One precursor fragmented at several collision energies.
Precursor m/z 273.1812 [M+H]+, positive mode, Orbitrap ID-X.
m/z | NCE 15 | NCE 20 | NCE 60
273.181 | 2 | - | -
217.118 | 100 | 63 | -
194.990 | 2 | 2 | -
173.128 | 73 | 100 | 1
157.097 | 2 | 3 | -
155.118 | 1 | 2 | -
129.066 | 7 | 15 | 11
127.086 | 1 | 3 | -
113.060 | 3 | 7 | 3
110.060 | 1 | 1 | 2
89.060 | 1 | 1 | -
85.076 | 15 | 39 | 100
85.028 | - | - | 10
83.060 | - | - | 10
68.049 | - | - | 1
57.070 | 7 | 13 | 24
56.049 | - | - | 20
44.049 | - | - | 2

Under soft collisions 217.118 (C9H17N2O4+) leads; under hard collisions 85.076 (C4H9N2+) leads.
Question: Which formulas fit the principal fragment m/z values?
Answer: 217.118 C9H17N2O4+; 173.128 C8H17N2O2+; 129.066 C5H9N2O2+; 85.076 C4H9N2+; 85.028 C4H5O2+; 57.070 C4H9+; 56.049 C3H6N+
Question: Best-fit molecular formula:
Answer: C13H24N2O4
Question: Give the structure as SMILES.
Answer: C(=O)(CC1CN(C(=O)OC(C)(C)C)CCN1)OCC
